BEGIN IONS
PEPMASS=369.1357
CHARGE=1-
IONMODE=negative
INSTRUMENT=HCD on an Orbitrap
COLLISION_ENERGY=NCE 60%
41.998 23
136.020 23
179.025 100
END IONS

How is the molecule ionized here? [M-H]-. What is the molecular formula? C19H19FN4O3. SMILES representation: Cn1cccc1C(=O)N1CCC(n2c(=O)[nH]c3ccc(F)cc3c2=O)CC1.
